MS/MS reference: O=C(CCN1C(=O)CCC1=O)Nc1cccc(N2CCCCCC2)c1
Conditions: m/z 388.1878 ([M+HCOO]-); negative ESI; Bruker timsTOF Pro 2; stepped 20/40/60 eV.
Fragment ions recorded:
98.0254 84 C4H4NO2-
342.1829 100 C19H24N3O3-
343.1813 19
